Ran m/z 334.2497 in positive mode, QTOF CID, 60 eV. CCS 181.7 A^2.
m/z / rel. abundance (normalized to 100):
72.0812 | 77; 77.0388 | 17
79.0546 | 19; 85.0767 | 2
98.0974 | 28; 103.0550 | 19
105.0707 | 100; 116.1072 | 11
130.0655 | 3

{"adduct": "[M+H]+", "candidate_formulas": "C19H31N3O2 (+2.4 ppm), C12H28FN9O (+7.0 ppm), C14H29F2N7 (-8.5 ppm), C17H30F3N3 (+9.7 ppm); 11 CHNOPSFCl formulas within 10 ppm", "formula": "C19H31N3O2", "diagnostic_ions": "77.0388 = phenyl", "groups": "tertiary amine, urea, benzene ring, morpholine", "smiles": "CC1CN(C(C)(C)CNC(=O)NCCc2ccccc2)CC(C)O1"}
